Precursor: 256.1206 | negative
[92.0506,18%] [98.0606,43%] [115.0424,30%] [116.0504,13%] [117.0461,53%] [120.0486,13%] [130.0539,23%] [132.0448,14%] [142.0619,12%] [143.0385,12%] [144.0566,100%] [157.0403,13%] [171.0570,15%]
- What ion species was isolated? [M-H]-
- Elemental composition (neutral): C13H15N5O
- For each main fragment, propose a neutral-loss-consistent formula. 144.0566 C8H6N3-; 132.0448 C8H6NO-; 116.0504 C8H6N-; 115.0424 C8H5N-; 98.0606 C5H8NO-; 92.0506 C6H6N-
- Ring/double-bond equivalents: 9
- Proposed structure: n1n[nH]c(Cc2ccc(NC(=O)C3CCC3)cc2)n1
- Which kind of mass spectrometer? Bruker timsTOF Pro 2
- CE: 60 eV
- Collision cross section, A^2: 171.4
